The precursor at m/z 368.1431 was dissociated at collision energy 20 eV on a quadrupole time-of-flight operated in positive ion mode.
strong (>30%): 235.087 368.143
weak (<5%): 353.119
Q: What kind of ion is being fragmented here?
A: [M+H]+
Q: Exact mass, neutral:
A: 367.1354
Q: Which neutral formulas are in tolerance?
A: C20H21N3O2S (+1.0 ppm), C15H27FNO4PS (-6.6 ppm), C20H18FN3O3 (+7.1 ppm), C25H21NS (-9.9 ppm); 87 CHNOPSFCl formulas within 10 ppm
Q: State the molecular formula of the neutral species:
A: C20H21N3O2S
Q: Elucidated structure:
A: Cc1nc2cc(C(=O)NCC3(S(C)=O)CC3)ccc2n1-c1ccccc1
